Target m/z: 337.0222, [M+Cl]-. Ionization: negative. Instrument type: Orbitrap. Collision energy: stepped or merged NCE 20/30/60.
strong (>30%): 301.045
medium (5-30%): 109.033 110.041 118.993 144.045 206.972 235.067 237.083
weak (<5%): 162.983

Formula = C15H11FN2O2S
Smiles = O=S(=O)(Nc1cccc(F)c1)c1ccc2ncccc2c1
